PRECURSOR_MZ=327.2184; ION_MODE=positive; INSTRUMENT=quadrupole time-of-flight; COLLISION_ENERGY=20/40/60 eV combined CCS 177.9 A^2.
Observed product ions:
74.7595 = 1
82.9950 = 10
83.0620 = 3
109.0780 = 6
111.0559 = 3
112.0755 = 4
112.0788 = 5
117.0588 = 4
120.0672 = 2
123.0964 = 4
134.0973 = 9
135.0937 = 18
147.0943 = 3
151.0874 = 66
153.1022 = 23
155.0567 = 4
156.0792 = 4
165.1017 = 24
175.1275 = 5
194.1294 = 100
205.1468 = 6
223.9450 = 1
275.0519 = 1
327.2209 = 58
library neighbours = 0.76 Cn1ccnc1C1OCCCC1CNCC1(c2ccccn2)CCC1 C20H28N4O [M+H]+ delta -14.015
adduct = [M+H]+
candidate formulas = C19H26N4O (+1.4 ppm), C9H27FN10S (-4.2 ppm), C14H26F4N4 (+5.4 ppm), C16H32F2O2S (+6.2 ppm), C19H31FOS (+9.7 ppm); 21 CHNOPSFCl formulas within 10 ppm
formula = C19H26N4O
fragments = 194.1294 C10H16N3O+; 165.1017 C9H13N2O+; 153.1022 C8H13N2O+; 151.0874 C8H11N2O+; 135.0937 C8H11N2+
groups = secondary amine, pyridine, imidazole
name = {[(2R,3S)-2-(1-methyl-1H-imidazol-2-yl)oxolan-3-yl]methyl}({[1-(pyridin-2-yl)cyclobutyl]methyl})amine
smiles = Cn1ccnc1C1OCCC1CNCC1(c2ccccn2)CCC1
